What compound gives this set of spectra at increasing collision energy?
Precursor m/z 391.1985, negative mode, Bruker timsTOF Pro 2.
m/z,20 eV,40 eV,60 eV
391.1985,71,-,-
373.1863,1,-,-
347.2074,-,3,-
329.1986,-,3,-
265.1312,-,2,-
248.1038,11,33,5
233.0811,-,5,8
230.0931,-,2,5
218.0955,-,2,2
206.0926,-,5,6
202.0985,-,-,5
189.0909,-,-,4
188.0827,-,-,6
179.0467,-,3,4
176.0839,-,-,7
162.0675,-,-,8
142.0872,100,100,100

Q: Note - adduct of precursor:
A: [M-H]-
Q: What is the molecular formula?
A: C19H28N4O5
Q: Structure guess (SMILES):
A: Cc1nc(N2CCOCC2)[nH]c(=O)c1CCC(=O)NC1(C(=O)O)CCCCC1
